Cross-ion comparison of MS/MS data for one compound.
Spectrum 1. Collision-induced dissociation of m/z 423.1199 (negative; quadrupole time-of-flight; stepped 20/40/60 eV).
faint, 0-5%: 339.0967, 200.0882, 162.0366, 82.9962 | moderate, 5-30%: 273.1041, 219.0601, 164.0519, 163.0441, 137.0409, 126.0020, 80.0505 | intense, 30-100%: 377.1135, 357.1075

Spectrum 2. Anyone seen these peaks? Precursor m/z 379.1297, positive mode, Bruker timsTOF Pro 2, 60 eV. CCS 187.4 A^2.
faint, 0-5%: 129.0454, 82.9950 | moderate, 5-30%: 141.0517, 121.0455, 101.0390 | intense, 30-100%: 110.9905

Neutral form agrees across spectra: 378.1217 from 423.1199 as [M+HCOO]-, 378.1224 from 379.1297 as [M+H]+.
1. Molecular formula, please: C19H20F2N2O2S
2. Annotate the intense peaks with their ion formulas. from the [M+H]+ precursor, 141.0517 C8H7F2+; 101.0390 C8H5+; 82.9950 C4H3S+
3. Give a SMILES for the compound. N(C(=O)C1CCCN(C(=O)c2cccs2)C1)C(C)c1ccc(F)cc1F
